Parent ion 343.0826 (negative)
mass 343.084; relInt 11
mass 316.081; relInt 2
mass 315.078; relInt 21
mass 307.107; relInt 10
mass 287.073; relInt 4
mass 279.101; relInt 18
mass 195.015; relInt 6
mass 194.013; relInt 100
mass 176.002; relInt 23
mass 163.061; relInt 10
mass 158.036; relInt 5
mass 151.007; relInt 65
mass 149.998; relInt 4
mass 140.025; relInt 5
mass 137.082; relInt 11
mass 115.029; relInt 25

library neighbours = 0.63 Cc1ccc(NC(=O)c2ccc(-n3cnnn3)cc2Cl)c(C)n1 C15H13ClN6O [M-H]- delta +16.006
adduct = [M-H]-
neutral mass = 344.0901
candidate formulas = C14H13ClN8O (-0.6 ppm), C10H17F5O7 (+1.3 ppm), C13H26Cl2N2S2 (-4.6 ppm), C12H18ClN6O2P (-5.4 ppm), C14H18ClFN4OS (+7.2 ppm); 99 CHNOPSFCl formulas within 10 ppm
formula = C14H13ClN8O
fragments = 307.107 C14H11N8O-; 163.061 C7H7N4O-; 137.082 C6H9N4-
neutral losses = ClH (hydrogen chloride) to 307.107
smiles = N(Cc1nc(C2CC2)n[nH]1)C(=O)c1ccc(-n2cnnn2)cc1Cl
instrument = Bruker timsTOF Pro 2
collision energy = stepped 20/40/60 eV
ccs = 193.3
